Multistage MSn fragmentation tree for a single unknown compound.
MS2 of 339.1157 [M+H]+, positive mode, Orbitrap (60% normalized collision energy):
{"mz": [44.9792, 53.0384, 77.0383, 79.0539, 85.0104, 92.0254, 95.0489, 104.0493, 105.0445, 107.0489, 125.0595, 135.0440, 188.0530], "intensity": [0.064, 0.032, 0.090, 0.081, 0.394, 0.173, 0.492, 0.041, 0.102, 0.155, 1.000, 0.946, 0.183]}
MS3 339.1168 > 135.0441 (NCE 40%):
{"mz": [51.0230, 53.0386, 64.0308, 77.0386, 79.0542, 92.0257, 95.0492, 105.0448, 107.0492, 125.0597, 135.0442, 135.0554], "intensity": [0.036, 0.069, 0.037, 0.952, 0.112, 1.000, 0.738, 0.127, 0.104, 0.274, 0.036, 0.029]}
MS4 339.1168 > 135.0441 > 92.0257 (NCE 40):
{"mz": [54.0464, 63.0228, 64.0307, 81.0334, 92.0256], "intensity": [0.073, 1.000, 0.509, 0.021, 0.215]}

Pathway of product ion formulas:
C19H19N2O2S+ -(C11H12N2S)-> C8H7O2+ -(C2H3O)-> C6H4O+
{"formula": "C19H18N2O2S", "smiles": "COc1cccc(C(=O)NCCc2csc(-c3ccccc3)n2)c1"}
